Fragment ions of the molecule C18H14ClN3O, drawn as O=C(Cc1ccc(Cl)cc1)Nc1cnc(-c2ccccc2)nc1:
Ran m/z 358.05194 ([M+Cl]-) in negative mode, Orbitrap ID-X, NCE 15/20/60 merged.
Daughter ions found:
>30%: 322.07513 | 5-30%: 125.01559	170.07149 | <5%: 150.99484
